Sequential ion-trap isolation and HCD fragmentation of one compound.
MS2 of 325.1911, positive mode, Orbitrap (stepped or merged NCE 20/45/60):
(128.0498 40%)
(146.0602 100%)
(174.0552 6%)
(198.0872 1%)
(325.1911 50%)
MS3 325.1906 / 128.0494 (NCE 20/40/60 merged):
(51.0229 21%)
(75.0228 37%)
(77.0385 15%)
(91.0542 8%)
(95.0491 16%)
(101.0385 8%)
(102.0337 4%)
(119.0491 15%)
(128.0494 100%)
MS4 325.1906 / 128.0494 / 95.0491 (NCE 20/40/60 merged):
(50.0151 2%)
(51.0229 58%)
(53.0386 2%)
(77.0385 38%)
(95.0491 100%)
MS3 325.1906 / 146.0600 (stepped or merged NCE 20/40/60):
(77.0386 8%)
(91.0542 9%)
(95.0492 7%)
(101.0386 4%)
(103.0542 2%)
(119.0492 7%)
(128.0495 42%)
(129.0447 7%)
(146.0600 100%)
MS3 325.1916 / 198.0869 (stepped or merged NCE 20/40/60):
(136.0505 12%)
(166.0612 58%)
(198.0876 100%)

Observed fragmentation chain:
C20H25N2O2+, minus C11H19NO2 gives C9H6N+
Adduct: [M+H]+
Formula: C20H24N2O2
Smiles: O=C(c1nccc2ccccc12)N1CCC(C2CCOCC2)CC1
Name: 1-[4-(oxan-4-yl)piperidine-1-carbonyl]isoquinoline
